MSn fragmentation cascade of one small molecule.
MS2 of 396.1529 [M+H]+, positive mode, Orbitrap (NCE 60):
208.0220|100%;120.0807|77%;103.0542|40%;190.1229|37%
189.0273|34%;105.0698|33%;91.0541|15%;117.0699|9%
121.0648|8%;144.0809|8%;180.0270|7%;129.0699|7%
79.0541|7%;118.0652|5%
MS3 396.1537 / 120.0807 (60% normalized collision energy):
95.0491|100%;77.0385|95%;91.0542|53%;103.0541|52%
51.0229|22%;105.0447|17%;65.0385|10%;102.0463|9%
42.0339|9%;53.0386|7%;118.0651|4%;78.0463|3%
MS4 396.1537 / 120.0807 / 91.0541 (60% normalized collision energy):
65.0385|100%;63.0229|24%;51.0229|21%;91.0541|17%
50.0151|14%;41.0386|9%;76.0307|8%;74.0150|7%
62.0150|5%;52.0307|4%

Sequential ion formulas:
C19H21F3N3O3+, minus C11H11F3N2O3 gives C8H10N+, minus CH3N gives C7H7+
What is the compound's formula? C19H20F3N3O3
Translate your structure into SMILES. c1[nH]c(=O)c(C(=O)NC(CN2CCOCC2)c2ccccc2)cc1C(F)(F)F
